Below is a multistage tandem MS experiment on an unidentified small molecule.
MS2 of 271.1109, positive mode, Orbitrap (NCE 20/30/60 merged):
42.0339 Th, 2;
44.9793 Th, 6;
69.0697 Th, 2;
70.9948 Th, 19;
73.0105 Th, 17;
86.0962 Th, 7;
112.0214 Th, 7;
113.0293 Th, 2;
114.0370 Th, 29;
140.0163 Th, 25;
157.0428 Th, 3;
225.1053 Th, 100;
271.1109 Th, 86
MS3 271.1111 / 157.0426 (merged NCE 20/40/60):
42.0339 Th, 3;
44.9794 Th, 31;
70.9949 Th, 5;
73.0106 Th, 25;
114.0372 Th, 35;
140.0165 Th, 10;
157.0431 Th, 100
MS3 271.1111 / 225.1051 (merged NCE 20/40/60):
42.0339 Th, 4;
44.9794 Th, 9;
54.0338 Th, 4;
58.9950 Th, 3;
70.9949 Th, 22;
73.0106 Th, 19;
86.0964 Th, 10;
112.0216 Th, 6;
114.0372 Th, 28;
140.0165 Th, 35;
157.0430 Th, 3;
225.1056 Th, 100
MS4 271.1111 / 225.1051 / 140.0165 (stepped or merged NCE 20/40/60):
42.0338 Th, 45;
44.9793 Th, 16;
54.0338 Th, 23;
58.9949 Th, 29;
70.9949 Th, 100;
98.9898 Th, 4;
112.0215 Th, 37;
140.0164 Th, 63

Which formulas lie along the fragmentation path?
C12H19N2O3S+, minus C6H10O2 gives C6H9N2OS+
C12H19N2O3S+, minus CH2O2 gives C11H17N2OS+, minus C5H11N gives C6H6NOS+
adduct: [M+H]+
formula: C12H18N2O3S
smiles: CCC(C)C(NC(=O)c1sc(C)nc1C)C(=O)O
